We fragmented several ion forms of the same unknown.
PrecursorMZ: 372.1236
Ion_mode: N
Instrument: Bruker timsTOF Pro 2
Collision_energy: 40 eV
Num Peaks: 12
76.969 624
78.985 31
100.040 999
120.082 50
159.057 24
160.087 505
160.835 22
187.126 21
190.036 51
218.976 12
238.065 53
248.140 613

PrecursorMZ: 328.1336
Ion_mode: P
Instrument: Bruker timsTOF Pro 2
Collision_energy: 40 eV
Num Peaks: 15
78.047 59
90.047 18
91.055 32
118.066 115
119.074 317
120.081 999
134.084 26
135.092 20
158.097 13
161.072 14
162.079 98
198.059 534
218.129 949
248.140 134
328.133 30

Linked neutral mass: 327.1254 from 372.1236 as [M+HCOO]-, 327.1263 from 328.1336 as [M+H]+
FORMULA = C14H21N3O4S
FRAGMENTS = from the [M+HCOO]- precursor, 248.140 C13H18N3O2-; 238.065 C10H12N3O2S-; 160.087 C9H10N3-; 100.040 C4H6NO2-; 76.969 CHO2S-
SMILES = CN(c1cccc(CNC(=O)NC2(C)COC2)c1)S(C)(=O)=O
